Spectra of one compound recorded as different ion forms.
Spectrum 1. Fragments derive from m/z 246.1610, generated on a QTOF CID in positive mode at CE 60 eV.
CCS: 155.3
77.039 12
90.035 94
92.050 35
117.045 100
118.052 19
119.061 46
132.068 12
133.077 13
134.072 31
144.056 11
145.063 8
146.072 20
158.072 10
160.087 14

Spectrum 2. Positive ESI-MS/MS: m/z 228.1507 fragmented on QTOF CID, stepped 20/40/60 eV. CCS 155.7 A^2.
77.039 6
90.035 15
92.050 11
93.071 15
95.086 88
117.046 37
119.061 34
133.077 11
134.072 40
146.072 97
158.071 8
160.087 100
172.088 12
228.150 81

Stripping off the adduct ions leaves 245.1537 from 246.1610 as [M+H]+, 245.1540 from 228.1507 as [M+H-H2O]+.
Formula: C14H19N3O
Fragments: from the [M+H]+ precursor, 134.072 C7H8N3+, 119.061 C7H7N2+, 117.045 C7H5N2+, 92.050 C6H6N+, 90.035 C6H4N+
Smiles: c1cc(C)c(C#N)c(N2CCCC(C)(O)CC2)n1
